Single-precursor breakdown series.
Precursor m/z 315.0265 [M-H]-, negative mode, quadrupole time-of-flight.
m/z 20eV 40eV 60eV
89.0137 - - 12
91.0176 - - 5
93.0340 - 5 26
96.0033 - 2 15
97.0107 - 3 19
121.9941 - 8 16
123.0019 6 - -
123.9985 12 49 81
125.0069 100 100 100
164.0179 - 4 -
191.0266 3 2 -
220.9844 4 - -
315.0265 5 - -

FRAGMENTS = 125.0069 C6H5OS-, 123.9985 C6H4OS-, 121.9941 C5H2N2S-, 97.0107 C5H5S-, 96.0033 C5H4S-, 93.0340 C6H5O-
FORMULA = C15H12N2O2S2
SMILES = N#Cc1ccsc1N1CCC(Sc2ccccc2O)C1=O
